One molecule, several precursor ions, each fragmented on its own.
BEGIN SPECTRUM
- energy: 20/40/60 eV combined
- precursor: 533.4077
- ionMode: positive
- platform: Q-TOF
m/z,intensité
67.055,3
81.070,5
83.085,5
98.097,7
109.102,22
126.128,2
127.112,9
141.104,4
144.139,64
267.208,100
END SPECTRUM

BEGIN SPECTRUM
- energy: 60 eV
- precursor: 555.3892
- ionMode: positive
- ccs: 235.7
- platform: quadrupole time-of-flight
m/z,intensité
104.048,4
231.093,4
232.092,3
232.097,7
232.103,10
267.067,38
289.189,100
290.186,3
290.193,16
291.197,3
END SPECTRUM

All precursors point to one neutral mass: 266.2002 from 533.4077 as [2M+H]+, 266.2000 from 555.3892 as [2M+Na]+.
Based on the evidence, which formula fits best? C15H26N2O2. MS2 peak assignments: from the [2M+H]+ precursor, 267.208 C15H27N2O2+; 144.139 C8H18NO+; 127.112 C8H15O+; 109.102 C8H13+; 98.097 C6H12N+. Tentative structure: CC(C)C1OCCC1CNC(=O)NC1CC=CCC1.
